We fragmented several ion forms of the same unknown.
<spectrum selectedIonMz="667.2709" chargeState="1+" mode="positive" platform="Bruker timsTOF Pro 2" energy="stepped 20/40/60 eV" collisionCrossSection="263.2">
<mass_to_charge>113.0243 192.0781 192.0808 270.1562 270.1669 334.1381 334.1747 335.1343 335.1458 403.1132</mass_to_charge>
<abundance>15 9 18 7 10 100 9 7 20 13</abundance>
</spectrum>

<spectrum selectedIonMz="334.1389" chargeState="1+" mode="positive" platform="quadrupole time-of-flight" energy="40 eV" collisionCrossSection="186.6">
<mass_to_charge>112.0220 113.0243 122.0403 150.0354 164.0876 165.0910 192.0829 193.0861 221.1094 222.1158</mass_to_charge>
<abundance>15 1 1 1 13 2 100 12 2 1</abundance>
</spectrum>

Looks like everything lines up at 333.1318 from 667.2709 as [2M+H]+; 333.1316 from 334.1389 as [M+H]+ neutral.
formula: C17H20FN3OS
fragments: from the [2M+H]+ precursor, 334.1381 C17H21FN3OS+
smiles: Cc1ncc(CN(C)C(=O)c2ccc(N3CCCC3)c(F)c2)s1
name: 3-fluoro-N-methyl-N-[(2-methyl-1,3-thiazol-5-yl)methyl]-4-(pyrrolidin-1-yl)benzamide
